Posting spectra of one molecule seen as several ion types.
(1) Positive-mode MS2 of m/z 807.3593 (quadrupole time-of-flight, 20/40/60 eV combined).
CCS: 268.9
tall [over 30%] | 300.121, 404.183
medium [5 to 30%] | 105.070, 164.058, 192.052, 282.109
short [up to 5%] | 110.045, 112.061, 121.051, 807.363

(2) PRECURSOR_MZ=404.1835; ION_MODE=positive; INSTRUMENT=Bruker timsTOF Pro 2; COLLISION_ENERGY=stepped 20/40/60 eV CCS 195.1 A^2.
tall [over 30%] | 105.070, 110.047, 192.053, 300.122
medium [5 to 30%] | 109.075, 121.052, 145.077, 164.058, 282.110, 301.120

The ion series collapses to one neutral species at 403.1760 from 807.3593 as [2M+H]+; 403.1762 from 404.1835 as [M+H]+.
Formula	C21H21N7O2
Fragments	from the [2M+H]+ precursor, 404.183 C21H22N7O2+, 300.121 C13H14N7O2+, 282.109 C13H12N7O+, 192.052 C7H6N5O2+, 164.058 C6H6N5O+
Smiles	CC(Nc1ccc(NC(=O)CCc2nc(-c3nnc[nH]3)no2)cc1)c1ccccc1
